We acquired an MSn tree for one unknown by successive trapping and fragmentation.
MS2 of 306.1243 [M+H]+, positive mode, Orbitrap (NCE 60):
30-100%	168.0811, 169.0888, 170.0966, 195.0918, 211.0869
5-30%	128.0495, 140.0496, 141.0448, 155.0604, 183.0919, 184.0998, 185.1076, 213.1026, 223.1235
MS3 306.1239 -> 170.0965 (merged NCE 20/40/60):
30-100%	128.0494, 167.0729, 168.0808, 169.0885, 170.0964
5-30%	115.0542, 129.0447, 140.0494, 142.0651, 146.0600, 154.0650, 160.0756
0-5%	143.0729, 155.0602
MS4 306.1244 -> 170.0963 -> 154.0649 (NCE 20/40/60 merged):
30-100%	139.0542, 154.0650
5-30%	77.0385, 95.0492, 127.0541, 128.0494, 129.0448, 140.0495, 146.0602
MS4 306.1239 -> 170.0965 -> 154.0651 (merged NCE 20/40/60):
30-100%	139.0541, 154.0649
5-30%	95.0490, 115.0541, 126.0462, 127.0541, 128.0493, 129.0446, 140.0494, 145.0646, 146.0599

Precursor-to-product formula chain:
C18H16N3O2+ -(C6H4N2O2)-> C12H12N+ -(CH4)-> C11H8N+
C18H16N3O2+ -(C6H4N2O2)-> C12H12N+ -(CH4)-> C11H8N+
Question: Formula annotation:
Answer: C18H15N3O2
Question: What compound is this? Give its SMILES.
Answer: O=C(NN=Cc1ccoc1)c1cc(C2CC2)nc2ccccc12
